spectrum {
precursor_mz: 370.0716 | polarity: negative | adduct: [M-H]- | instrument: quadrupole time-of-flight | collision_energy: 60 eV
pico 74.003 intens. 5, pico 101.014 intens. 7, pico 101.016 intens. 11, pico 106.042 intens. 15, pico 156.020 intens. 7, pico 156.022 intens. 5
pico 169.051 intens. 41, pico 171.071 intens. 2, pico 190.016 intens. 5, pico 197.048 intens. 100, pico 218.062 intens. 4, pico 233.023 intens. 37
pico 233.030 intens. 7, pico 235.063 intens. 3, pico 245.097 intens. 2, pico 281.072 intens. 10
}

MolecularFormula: C17H14ClN5O3. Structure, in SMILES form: Cc1nc(-c2ccc(NC(=O)c3cc([N+](=O)[O-])ccc3C)cc2Cl)n[nH]1. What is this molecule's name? N-[3-chloro-4-(5-methyl-1H-1,2,4-triazol-3-yl)phenyl]-2-methyl-5-nitrobenzamide.
